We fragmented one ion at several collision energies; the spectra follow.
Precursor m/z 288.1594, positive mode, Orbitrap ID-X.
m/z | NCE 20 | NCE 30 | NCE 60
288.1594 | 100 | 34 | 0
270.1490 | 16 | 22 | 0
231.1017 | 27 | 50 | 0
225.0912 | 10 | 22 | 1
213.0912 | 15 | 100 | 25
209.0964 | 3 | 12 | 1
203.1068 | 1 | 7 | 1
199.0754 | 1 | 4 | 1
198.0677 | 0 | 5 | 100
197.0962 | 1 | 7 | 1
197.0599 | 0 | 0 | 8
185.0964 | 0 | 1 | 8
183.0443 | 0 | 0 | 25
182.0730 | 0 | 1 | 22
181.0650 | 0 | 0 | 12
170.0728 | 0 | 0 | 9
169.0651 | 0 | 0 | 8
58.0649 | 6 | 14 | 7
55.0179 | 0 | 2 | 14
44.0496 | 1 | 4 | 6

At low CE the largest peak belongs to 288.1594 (C17H22NO3+); by high CE, 198.0677 (C13H10O2+) is largest.
Adduct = [M+H]+
Fragments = 270.1490 C17H20NO2+, 231.1017 C14H15O3+, 225.0912 C15H13O2+, 213.0912 C14H13O2+, 209.0964 C15H13O+, 198.0677 C13H10O2+, 183.0443 C12H7O2+, 182.0730 C13H10O+
Formula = C17H21NO3
Smiles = COc1ccc2c3c1OC1CC(O)C=CC31CCN(C)C2
Name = galanthamine
Reported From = Narcissus confusus, Lycoris sanguinea, Lycoris radiata, among others
